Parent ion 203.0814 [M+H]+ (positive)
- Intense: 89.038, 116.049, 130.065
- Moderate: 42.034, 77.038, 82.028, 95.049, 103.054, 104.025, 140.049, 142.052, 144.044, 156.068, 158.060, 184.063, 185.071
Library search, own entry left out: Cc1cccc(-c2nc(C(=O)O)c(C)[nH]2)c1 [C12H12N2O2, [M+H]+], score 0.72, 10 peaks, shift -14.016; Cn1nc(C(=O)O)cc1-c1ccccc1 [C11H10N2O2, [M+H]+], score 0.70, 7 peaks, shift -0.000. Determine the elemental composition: C11H10N2O2. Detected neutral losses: H2O (water) to 185.071. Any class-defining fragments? 77.038 = phenyl. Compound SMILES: Cc1ccn(-c2ccccc2C(=O)O)n1. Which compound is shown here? 2-(3-methyl-1H-pyrazol-1-yl)benzoic acid. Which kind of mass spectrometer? Orbitrap ID-X. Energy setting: 60% (normalized).
